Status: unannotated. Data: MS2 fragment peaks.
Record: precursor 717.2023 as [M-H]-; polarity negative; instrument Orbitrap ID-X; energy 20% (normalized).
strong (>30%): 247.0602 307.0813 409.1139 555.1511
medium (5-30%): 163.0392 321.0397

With [M-H]- as the ion type, we get M = 717.2023 + 1.0073 = 718.2096.
Within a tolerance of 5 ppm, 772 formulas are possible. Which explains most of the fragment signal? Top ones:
C36H44Cl2F4O2S2 0.0 ppm, 100%
C33H32F6N8S2 0.0 ppm, 100%
C31H30N10O11 0.0 ppm, 100%
C35H39FO13S +0.1 ppm, 100%
C34H38O17 -1.8 ppm, 100%
Parsimony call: C34H38O17 (-1.8 ppm, RDBE 16) beats C31H30N10O11, which covers the fragments equally but needs more heteroatom kinds.
My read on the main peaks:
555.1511 C28H27O12-, loss of an anhydrohexose (C6H10O5)
409.1139 C19H21O10-, loss of C15H16O7
307.0813 C15H15O7-, loss of C19H22O10
247.0602 C13H11O5-, loss of C21H26O12
163.0392 C9H7O3-, loss of C25H30O14; coumarate
The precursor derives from Aloenin B (C34H38O17), SMILES COc1cc(-c2c(C)cc(OC3OC(CO)C(O)C(O)C3O)cc2OC2OC(CO)C(O)C(O)C2OC(=O)C=Cc2ccc(O)cc2)oc(=O)c1.
Best-documented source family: Asphodelaceae
